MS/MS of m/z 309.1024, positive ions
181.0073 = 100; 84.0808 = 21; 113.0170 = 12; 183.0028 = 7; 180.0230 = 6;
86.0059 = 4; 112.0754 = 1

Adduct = [M+H]+
Formula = C13H16N4O3S
Smiles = O=C(NC1CCCCNC1=O)c1cnc2n(c1=O)CCS2
Instrument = Bruker timsTOF Pro 2
Collision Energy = 40 eV
Ccs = 168.3
